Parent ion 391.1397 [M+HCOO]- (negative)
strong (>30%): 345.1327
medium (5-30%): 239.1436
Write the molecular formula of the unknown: C19H22O6. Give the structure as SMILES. C=C1CC23CC1(O)CCC2C12C=CC(O)C(C)(C(=O)O1)C2C3C(=O)O. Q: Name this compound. Gibberellins. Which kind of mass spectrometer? Orbitrap ID-X, MSn scans merged into one pseudo-MS2. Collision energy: merged NCE 15/20/40/60.
